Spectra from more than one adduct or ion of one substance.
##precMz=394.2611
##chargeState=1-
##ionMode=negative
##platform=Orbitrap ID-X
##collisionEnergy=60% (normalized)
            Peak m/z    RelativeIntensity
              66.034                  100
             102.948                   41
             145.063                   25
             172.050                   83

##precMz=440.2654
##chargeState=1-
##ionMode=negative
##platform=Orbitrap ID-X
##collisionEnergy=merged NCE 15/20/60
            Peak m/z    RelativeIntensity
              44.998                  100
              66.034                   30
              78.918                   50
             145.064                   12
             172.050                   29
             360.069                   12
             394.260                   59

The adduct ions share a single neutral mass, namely 395.2684 from 394.2611 as [M-H]-; 395.2672 from 440.2654 as [M+HCOO]-.
- Anyone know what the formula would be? C23H33N5O
- Assigned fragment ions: from the [M+HCOO]- precursor, 394.260 C23H32N5O-; 145.064 C8H7N3-; 66.034 C4H4N-
- Structure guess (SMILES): Cc1nc2cc(NC(=O)C(CC(C)C)n3cccc3)ccc2n1CCCN(C)C
- Molecule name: N-{1-[3-(dimethylamino)propyl]-2-methyl-1H-benzimidazol-5-yl}-4-methyl-2-(1H-pyrrol-1-yl)pentanamide
